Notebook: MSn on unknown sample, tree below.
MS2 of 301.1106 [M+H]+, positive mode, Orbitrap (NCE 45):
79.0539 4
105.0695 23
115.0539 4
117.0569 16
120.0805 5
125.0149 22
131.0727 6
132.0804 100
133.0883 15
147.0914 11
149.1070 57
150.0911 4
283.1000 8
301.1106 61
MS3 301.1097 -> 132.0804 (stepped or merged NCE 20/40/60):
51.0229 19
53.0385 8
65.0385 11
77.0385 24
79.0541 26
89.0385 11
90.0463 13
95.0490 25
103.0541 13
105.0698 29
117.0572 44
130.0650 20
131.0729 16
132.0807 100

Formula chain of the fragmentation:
C17H18ClN2O+ -(C8H8ClNO)-> C9H10N+
Deduce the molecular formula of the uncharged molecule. C17H17ClN2O. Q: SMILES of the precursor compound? O=C(Cc1ccc(Cl)cc1)NCc1cncc(C2CC2)c1.
